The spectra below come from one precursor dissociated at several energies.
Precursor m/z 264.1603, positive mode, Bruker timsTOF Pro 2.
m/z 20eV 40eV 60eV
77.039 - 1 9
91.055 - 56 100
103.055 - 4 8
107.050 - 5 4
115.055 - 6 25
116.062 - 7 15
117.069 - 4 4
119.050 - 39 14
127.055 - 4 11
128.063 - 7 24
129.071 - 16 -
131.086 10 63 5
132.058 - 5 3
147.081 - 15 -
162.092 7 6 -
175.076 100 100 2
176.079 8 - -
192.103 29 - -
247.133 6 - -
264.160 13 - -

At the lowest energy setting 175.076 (C11H11O2+) is the base peak; at the highest, 91.055 (C7H7+) is.
Which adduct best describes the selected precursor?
[M+H]+
Formula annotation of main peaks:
192.103 C11H14NO2+, 175.076 C11H11O2+, 147.081 C10H11O+, 131.086 C10H11+, 129.071 C10H9+, 128.063 C10H8+, 127.055 C10H7+, 119.050 C8H7O+
Identify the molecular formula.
C15H21NO3
Output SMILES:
CC(C)(CO)NC(=O)c1cccc(C2CCOC2)c1
